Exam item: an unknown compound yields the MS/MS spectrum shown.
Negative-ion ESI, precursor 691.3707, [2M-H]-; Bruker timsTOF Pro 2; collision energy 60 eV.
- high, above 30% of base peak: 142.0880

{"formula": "C19H26N2O4", "smiles": "CC1CC(C(=O)O)CN(C(=O)NCc2ccccc2OCC2CC2)C1"}
